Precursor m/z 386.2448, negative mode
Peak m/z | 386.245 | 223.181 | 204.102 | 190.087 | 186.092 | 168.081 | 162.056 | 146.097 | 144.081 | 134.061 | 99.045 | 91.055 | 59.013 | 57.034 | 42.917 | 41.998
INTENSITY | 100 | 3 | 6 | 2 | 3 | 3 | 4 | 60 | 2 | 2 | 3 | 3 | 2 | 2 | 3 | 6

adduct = [M-H]-
formula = C22H33N3O3
precursor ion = C22H32N3O3-
smiles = CC1OCC(=O)N(Cc2ccccc2)C1C(=O)NC1CC(C)(C)NC(C)(C)C1
instrument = Orbitrap ID-X, MSn scans merged into one pseudo-MS2
collision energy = stepped or merged NCE 20/40/45/60
